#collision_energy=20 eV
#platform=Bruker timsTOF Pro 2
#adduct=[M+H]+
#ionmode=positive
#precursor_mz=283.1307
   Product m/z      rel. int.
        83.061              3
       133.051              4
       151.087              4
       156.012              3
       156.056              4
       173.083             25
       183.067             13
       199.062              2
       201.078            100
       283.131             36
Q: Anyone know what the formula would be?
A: C14H14N6O
Q: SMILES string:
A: N#Cc1nccnc1N1CCC(c2nc(C3CC3)no2)C1
